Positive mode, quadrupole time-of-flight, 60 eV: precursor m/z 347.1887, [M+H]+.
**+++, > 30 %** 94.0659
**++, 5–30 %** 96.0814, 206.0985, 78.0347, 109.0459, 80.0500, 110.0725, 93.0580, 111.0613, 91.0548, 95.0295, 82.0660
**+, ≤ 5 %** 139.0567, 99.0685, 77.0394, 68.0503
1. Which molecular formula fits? C18H23FN4O2
2. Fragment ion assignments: 206.0985 C12H13FNO+, 111.0613 C7H8F+, 109.0459 C7H6F+, 96.0814 C6H10N+, 80.0500 C5H6N+
3. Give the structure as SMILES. COC1CC(c2nc(C3CC3)n[nH]2)N(CCOc2ccc(F)cc2)C1
